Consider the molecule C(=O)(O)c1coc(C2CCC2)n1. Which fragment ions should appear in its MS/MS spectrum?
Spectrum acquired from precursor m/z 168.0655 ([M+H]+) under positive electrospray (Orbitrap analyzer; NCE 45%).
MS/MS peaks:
41.038	35	C3H5+
53.038	31	C4H5+
55.054	999	C4H7+
65.038	91
66.033	28	C4H4N+
67.054	649
93.057	22	C6H7N+
94.065	114	C6H8N+
122.060	116	C7H8NO+
140.034	126	C6H6NO3+
168.066	326	C8H10NO3+
